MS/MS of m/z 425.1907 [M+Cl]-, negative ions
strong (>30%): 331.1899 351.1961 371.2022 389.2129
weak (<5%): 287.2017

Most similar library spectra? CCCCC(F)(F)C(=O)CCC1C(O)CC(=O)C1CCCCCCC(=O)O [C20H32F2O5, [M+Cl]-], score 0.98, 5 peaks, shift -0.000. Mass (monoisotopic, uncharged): 390.2218. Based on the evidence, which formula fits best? C20H32F2O5. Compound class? Lipids and lipid-like molecules > Fatty Acyls > Eicosanoids. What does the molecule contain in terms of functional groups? carboxylic acid; ketone; alcohol. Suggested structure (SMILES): CCCCC(F)(F)C1(O)CCC2C(CC(=O)C2CCCCCCC(=O)O)O1. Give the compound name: Lubiprostone. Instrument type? Orbitrap ID-X. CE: NCE 20.
